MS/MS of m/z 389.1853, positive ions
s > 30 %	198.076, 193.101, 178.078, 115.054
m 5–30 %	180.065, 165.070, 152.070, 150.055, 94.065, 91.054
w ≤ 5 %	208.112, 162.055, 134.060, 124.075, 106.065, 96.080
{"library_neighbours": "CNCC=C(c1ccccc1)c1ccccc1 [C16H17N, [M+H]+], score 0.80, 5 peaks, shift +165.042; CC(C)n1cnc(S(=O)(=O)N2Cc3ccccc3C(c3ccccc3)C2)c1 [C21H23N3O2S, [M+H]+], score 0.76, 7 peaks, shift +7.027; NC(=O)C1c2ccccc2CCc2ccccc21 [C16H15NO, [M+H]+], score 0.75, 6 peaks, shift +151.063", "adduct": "[M+H]+", "candidate_formulas": "C12H24F4N8S (-0.1 ppm), C24H24N2O3 (-1.7 ppm), C17H29F4O3P (-2.6 ppm), C18H30Cl2N4O (-4.2 ppm), C17H29N2O6P (+4.4 ppm); 50 CHNOPSFCl formulas within 5 ppm", "formula": "C24H24N2O3", "diagnostic_ions": "91.054 = benzyl/tropylium", "smiles": "O=C(c1coc(C2CCOCC2)n1)N1Cc2ccccc2C(c2ccccc2)C1", "name": "2-[2-(oxan-4-yl)-1,3-oxazole-4-carbonyl]-4-phenyl-1,2,3,4-tetrahydroisoquinoline", "instrument": "Orbitrap ID-X", "collision_energy": "NCE 45"}
